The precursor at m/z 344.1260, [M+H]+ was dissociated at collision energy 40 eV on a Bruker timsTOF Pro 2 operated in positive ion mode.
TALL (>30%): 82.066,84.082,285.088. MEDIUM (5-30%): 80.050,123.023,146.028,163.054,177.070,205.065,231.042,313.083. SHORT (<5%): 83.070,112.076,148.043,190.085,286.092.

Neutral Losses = CH5N (methylamine) to 313.083
Formula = C12H20F3N3O3S
Smiles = C1CN(S(=O)(=O)NC)CCC1C(=O)NC1(C(F)(F)F)CCC1
